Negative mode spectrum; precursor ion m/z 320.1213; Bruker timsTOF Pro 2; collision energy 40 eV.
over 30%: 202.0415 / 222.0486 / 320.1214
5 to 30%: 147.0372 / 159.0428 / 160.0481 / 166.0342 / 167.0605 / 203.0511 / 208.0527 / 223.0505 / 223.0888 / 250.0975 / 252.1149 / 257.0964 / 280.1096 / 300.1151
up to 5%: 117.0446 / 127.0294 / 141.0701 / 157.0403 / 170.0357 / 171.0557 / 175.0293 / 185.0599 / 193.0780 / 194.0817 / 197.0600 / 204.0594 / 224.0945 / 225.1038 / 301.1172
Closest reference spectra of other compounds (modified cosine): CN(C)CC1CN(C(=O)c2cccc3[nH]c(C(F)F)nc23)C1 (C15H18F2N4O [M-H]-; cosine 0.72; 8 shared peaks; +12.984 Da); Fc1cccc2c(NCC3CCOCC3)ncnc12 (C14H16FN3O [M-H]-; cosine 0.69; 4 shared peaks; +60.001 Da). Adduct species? [M-H]-. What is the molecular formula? C16H17F2N3O2. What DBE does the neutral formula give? 9. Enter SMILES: C1C(C2CCOC2)CN1C(=O)c1cccc2[nH]c(C(F)F)nc12.
